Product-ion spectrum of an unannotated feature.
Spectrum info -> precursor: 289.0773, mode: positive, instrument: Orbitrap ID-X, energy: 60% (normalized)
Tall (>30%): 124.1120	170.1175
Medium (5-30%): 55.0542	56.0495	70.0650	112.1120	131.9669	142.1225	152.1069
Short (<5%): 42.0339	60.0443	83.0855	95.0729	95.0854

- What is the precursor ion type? [M+H]+
- Provide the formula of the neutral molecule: C12H17ClN2O2S
- Notes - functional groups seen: carboxylic acid, tertiary amine, piperidine, thiazole, aryl chloride
- Canonical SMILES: CCC1(C(=O)O)CCN(Cc2ncc(Cl)s2)CC1
